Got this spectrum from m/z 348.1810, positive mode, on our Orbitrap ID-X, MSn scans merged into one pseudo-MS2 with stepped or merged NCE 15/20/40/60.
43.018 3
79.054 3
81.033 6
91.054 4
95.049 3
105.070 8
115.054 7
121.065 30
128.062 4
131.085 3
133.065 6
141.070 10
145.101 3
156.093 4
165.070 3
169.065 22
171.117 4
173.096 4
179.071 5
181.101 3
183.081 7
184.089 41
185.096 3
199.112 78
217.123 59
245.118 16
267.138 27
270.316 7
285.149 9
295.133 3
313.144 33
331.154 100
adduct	[M+NH4]+
candidate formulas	C12H22N6O3S (-0.7 ppm), C19H22O5 (+1.4 ppm), C12H19F5N4O (-2.2 ppm); 25 CHNOPSFCl formulas within 5 ppm
formula	C19H22O5
fragments	331.154 C19H23O5+; 313.144 C19H21O4+; 217.123 C14H17O2+; 199.112 C14H15O+; 184.089 C13H12O+
neutral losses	H3N (ammonia from the adduct) to 331.154
np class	Terpenoids / Diterpenoids / Colensane and Clerodane diterpenoids
groups	lactone; ketone; alcohol; furan
name	5'-(furan-3-yl)-4a-hydroxy-4,7-dimethylspiro[5,6,7,8a-tetrahydro-1H-naphthalene-8,3'-oxolane]-2,2'-dione
smiles	CC1=CC(=O)CC2C1(O)CCC(C)C21CC(c2ccoc2)OC1=O
